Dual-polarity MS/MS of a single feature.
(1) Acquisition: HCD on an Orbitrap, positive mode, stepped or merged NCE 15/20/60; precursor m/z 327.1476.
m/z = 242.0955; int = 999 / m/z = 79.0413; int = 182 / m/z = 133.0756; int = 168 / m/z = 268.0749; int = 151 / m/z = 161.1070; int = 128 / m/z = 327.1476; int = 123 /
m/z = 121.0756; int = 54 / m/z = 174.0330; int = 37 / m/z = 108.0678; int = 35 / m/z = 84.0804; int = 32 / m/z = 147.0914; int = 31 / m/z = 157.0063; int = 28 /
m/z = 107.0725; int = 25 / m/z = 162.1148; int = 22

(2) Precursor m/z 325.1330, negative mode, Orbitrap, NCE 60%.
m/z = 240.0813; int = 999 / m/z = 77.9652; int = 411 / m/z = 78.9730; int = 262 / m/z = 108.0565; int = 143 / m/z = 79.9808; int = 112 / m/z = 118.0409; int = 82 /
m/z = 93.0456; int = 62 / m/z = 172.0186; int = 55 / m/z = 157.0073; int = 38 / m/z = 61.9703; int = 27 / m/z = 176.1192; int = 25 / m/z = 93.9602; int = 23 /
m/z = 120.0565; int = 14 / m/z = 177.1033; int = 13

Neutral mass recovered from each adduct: 326.1403 from 327.1476 as [M+H]+; 326.1403 from 325.1330 as [M-H]-.
State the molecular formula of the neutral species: C14H22N4O3S
For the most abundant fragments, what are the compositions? from the [M-H]- precursor, 240.0813 C10H14N3O2S-, 93.0456 C5H5N2-, 79.9808 H2NO2S-, 78.9730 HNO2S-, 77.9652 NO2S-
Known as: 3-({[(isopropylamino)carbonyl]amino}sulfonyl)-4-(1-piperidinyl)pyridine
Connectivity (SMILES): CC(C)NC(=O)NS(=O)(=O)c1cnccc1N1CCCCC1
